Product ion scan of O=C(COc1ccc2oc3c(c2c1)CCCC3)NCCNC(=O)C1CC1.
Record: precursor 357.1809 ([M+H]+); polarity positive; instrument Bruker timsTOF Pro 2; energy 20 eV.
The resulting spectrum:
m/z, height, ion
112.077, 74, C6H10NO+
141.103, 20, C7H13N2O+
271.145, 1000, C16H19N2O2+
272.137, 310, 
273.133, 25, 
289.156, 173, C16H21N2O3+
339.172, 144, C20H23N2O3+
357.182, 311, C20H25N2O4+
Collision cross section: 197.8
